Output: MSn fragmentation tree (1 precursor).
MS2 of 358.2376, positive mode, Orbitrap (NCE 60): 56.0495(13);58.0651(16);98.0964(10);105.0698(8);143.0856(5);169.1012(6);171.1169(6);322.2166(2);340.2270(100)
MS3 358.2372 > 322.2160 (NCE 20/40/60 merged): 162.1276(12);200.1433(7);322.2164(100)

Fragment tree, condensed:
C22H32NO3+ -(H4O2)-> C22H28NO+
adduct	[M+H]+
formula	C22H31NO3
class	Lipids and lipid-like molecules > Prenol lipids
smiles	C=C1C2CC3(C1O)C1CC4C5(C)CCC(O)C4(C1N(CC)C5)C3CC2=O
name	Songorine
main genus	Aconitum
